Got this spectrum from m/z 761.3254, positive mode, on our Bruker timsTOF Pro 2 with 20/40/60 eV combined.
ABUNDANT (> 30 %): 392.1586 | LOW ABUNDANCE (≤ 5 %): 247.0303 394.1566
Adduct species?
[2M+Na]+
Which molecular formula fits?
C20H23N3O4
Major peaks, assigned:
392.1586 C20H23N3NaO4+
How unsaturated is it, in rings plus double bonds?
11
